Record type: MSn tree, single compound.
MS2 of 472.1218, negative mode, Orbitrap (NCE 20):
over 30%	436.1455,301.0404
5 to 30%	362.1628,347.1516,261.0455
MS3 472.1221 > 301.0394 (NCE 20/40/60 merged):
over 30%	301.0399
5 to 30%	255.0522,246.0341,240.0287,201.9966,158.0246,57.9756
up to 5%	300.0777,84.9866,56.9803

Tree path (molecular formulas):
C22H23ClN5O3S- -(C9H14ClN)-> C13H9N4O3S-
Adduct: [M+Cl]-. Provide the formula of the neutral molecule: C22H23N5O3S. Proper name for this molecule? 2-{[4-amino-5-(7-methoxy-1-benzofuran-2-yl)-4H-1,2,4-triazol-3-yl]sulfanyl}-N-[2-(propan-2-yl)phenyl]acetamide. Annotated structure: COc1cccc2cc(-c3nnc(SCC(=O)Nc4ccccc4C(C)C)n3N)oc12.
